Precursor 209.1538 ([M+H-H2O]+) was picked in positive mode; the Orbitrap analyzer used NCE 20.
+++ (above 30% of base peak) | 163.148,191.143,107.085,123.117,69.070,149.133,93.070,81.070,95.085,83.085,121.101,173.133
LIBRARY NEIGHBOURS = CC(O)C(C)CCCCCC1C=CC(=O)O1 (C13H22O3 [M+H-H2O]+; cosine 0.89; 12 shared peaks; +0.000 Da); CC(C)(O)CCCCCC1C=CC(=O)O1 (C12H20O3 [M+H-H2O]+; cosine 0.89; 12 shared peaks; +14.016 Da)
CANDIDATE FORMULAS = C13H22O3 (+0.9 ppm)
FORMULA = C13H22O3
PRECURSOR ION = C13H21O2+
FRAGMENTS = 191.143 C13H19O+, 163.148 C12H19+, 107.085 C8H11+
CLASS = Furanones
NP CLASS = Polyketides / Miscellaneous polyketides / Miscellaneous polyketides
SMILES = CCC(C)(O)CCCCCC1C=CC(=O)O1
NAME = (2S)-2-(6-hydroxy-6-methyloctyl)-2H-furan-5-one
MAIN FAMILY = Streptomycetaceae
